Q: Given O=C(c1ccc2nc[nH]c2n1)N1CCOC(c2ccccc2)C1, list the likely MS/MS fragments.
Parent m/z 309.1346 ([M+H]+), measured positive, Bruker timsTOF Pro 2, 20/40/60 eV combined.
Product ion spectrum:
mz_values = [91.0295, 91.0544, 117.0705, 118.0406, 128.0626, 129.0705, 136.0512, 145.0516, 146.0356, 146.0972, 164.0461, 189.0777, 218.0804, 238.0986, 291.1249, 309.1348];
intensity_values = [29, 27, 37, 1000, 27, 51, 49, 52, 157, 140, 60, 451, 28, 32, 56, 317];
CCS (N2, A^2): 175.8
